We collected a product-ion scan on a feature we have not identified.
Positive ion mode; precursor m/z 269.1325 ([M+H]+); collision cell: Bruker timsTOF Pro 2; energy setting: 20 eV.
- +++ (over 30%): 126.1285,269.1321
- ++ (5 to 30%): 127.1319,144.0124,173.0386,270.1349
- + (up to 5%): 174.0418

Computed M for [M+H]+: 269.1325 - 1.0073 = 268.1252
Taking C13H20N2O2S from the 18 candidates at 10 ppm (+2.5 ppm error, RDBE 5).
Explained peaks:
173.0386 C6H9N2O2S+, loss of C7H12
144.0124 C5H6NO2S+, loss of C8H15N
126.1285 C8H16N+, loss of C5H5NO2S
Formula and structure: C13H20N2O2S; CC1CCC(N(C)S(=O)(=O)c2cccnc2)CC1
